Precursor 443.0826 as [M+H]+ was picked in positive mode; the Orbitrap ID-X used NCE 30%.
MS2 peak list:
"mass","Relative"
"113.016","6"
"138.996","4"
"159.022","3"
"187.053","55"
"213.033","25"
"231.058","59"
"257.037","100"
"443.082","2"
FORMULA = C20H18N4O4S2
SMILES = c1(N)c(C(=O)Nc2nc(CC(=O)OCC)cs2)sc2nc3ccc(OC)cc3cc12
